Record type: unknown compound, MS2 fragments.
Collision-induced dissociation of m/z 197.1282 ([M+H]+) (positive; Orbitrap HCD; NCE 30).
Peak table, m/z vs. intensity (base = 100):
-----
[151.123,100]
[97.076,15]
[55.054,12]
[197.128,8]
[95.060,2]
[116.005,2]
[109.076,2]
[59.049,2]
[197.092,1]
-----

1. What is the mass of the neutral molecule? 196.1212
2. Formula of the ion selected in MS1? C10H17N2O2+
3. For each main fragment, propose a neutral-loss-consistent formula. 151.123 C9H15N2+, 97.076 C5H9N2+, 55.054 C4H7+
4. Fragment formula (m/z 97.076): C5H9N2+
5. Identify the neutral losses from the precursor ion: CH2O2 (formic acid (or H2O + CO)) to 151.123
6. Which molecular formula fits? C10H16N2O2
7. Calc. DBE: 4
8. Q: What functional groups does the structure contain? carboxylic acid; pyrazole
9. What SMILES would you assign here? Cc1cc(C)n(C(C(=O)O)C(C)C)n1
